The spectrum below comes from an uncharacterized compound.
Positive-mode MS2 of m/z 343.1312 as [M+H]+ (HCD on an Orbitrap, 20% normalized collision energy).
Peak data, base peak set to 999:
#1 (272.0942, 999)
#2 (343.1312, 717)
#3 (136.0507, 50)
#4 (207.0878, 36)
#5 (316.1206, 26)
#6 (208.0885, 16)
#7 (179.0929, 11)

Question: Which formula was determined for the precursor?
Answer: C16H16FN6O2+
Question: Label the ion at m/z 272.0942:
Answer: C13H11FN5O+
Question: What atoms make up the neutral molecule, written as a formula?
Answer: C16H15FN6O2
Question: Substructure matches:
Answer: amide; benzene ring; pyrimidine; aryl fluoride
Question: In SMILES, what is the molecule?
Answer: CNC(=O)CN(C)c1ncncc1-c1nc(-c2ccccc2F)no1
